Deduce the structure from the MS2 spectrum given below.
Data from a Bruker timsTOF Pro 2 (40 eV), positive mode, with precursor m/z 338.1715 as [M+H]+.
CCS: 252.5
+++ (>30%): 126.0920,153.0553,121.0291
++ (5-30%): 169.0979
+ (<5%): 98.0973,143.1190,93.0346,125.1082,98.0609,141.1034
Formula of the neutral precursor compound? C16H23N3O5. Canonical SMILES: COC(=O)c1cc(CNC(=O)NC(C)CN2CCCC2=O)oc1C. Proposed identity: methyl 2-methyl-5-[({[1-(2-oxopyrrolidin-1-yl)propan-2-yl]carbamoyl}amino)methyl]furan-3-carboxylate.
